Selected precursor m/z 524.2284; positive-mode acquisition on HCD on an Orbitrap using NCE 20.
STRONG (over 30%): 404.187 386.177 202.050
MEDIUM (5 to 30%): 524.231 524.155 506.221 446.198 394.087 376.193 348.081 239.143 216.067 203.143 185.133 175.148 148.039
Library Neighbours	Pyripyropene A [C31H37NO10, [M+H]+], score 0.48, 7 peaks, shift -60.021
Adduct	[M+H-H2O]+
Candidate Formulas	C17H42Cl2FN9OS2 (+0.4 ppm), C29H35NO9 (+0.9 ppm), C26H36FNO10 (-1.2 ppm), C21H39N3O11S (+2.1 ppm); 177 CHNOPSFCl formulas within 5 ppm
Formula	C29H35NO9
Fragments	404.187 C25H26NO4+; 386.177 C25H24NO3+; 202.050 C11H8NO3+
Class	Steroids and steroid derivatives / Steroid lactones
Groups	ester, alcohol, pyridine
Smiles	CC(=O)OCC1(C)C(OC(C)=O)CCC2(C)C1CC(O)C1(C)Oc3cc(-c4cccnc4)oc(=O)c3C(O)C21
Name	7-deacetylpyripyropene A
Reported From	Neosartorya pseudofischeri, Aspergillus fumigatus and 1 more
